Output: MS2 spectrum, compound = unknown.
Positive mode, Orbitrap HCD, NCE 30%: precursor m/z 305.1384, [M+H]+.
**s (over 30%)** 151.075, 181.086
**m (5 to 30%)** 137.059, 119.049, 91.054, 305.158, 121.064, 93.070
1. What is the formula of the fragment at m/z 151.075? C9H11O2+
2. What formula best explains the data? C17H20O5
3. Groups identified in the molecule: phenol; methoxy; benzene ring
4. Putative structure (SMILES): COc1cc(CCc2cc(OC)c(O)c(OC)c2)ccc1O
5. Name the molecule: Dendrophenol
